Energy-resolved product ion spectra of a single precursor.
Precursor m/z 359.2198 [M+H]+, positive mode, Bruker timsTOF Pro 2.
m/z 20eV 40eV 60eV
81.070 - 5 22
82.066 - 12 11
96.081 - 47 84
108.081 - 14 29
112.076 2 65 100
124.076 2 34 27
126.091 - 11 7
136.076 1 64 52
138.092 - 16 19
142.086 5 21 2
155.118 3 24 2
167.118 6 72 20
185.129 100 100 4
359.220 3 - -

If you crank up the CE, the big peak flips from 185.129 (C9H17N2O2+) to 112.076 (C6H10NO+).
1. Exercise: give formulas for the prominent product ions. 185.129 C9H17N2O2+, 167.118 C9H15N2O+, 155.118 C8H15N2O+, 142.086 C7H12NO2+, 138.092 C8H12NO+, 136.076 C8H10NO+, 126.091 C7H12NO+, 124.076 C7H10NO+
2. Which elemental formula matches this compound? C18H26N6O2
3. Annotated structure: CNC(=O)CC1(O)CCCN(Cc2nnnn2-c2c(C)cccc2C)C1
